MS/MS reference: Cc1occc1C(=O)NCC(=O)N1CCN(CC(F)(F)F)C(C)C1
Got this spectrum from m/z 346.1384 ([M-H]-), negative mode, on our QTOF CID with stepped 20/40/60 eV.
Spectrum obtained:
346.1394 <100%> C15H19F3N3O3-; 326.1332 <42%> C15H18F2N3O3-; 306.1281 <10%> C15H17FN3O3-; 286.1225 <3%> C15H16N3O3-; 221.0949 <5%> C11H13N2O3-; 203.0468 <2%> C10H7N2O3-; 164.0351 <22%> C8H6NO3-; 136.0403 <3%> C7H6NO2-; 115.0309 <5%>; 108.0451 <3%> C6H6NO-
Collision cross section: 174.0
